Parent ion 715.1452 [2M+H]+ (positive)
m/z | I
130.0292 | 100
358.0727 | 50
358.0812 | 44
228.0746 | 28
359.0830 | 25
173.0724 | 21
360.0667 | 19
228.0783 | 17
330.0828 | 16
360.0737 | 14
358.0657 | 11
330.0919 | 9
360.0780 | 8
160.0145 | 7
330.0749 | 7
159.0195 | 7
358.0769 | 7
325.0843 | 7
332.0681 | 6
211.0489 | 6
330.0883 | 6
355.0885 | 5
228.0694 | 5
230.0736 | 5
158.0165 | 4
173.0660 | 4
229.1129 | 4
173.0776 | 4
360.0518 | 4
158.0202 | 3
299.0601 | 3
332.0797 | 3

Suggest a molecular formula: C18H13ClFN3O2. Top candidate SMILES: N#Cc1cccc(C(=O)N2CCNC(=O)C2c2c(F)cccc2Cl)c1. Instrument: Bruker timsTOF Pro 2. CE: 40 eV. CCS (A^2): 243.5.
